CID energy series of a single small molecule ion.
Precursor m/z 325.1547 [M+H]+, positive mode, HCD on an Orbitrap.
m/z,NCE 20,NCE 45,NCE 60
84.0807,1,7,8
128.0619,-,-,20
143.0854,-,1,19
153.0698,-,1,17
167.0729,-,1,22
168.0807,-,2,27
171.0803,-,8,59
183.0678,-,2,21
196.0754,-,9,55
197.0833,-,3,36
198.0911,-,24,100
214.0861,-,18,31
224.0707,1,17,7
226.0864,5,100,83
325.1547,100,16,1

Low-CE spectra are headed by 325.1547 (C19H21N2O3+); high-CE spectra are headed by 198.0911 (C13H12NO+).
Formula: C19H20N2O3
Smiles: C1Cc2cc(-c3cncc(C(=O)N4CCCC4CO)c3)ccc2O1
Name: [(2R)-1-[5-(2,3-dihydro-1-benzofuran-5-yl)pyridine-3-carbonyl]pyrrolidin-2-yl]methanol
